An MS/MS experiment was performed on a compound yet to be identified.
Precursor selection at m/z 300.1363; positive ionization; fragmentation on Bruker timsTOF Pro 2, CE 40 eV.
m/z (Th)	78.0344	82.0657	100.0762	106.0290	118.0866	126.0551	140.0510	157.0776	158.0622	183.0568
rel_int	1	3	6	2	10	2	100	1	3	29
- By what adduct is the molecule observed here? [M+H]+
- Which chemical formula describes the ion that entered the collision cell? C13H19FN3O4+
- Main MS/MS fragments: 183.0568 C8H8FN2O2+, 140.0510 C7H7FNO+, 118.0866 C5H12NO2+, 100.0762 C5H10NO+
- Anyone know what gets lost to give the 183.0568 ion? C5H11NO2
- Neutral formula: C13H18FN3O4
- Give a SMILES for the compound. COc1ccnc(CNC(=O)N2CC(O)CC2CO)c1F
